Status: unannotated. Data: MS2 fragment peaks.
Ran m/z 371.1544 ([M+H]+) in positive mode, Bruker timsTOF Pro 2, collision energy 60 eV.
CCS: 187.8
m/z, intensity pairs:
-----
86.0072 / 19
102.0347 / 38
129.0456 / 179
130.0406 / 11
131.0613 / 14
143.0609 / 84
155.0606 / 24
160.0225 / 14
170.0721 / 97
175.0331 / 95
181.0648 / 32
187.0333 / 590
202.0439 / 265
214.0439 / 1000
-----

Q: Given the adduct [M+H]+, what is the neutral mass? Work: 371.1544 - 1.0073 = 370.1471 Da.
Got 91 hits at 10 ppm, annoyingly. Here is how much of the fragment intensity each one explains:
C16H23FN4O3S -1.0 ppm, 99%
C10H24FN8O2PS +1.8 ppm, 100%
C19H22N4O2S +2.1 ppm, 100%
C17H27N2O3PS -2.4 ppm, 99%
C11H18N10O5 +2.6 ppm, 98%
Candidates C19H22N4O2S and C10H24FN8O2PS share identical fragment coverage; final call C19H22N4O2S (+2.1 ppm, RDBE 11).
Explained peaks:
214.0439 C11H8N3S+, loss of C8H15NO2
202.0439 C10H8N3S+, loss of C9H15NO2
170.0721 C10H8N3+, loss of C9H15NO2S
143.0609 C9H7N2+, loss of C10H16N2O2S
129.0456 C8H5N2+, loss of C11H18N2O2S
Each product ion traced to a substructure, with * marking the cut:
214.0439 *Cn1c(-c2cscn2)nc2ccccc21
202.0439 *n1c(-c2cscn2)nc2ccccc21
129.0456 *Cn1c(*)nc2ccccc21
We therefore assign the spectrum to CC(NC(=O)Cn1c(-c2cscn2)nc2ccccc21)C1CCOCC1, a compound of formula C19H22N4O2S.
